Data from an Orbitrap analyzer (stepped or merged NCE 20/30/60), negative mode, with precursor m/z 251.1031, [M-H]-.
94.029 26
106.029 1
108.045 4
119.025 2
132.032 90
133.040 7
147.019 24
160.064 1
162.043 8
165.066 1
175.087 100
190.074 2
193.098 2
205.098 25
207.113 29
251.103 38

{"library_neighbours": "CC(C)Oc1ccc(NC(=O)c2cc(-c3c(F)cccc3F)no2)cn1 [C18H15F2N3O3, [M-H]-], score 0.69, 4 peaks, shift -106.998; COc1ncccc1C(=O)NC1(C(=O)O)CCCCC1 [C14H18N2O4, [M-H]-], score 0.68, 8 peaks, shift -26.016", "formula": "C12H16N2O4", "precursor_ion": "C12H15N2O4-", "smiles": "CCCN(CC(=O)O)C(=O)c1cccnc1OC"}
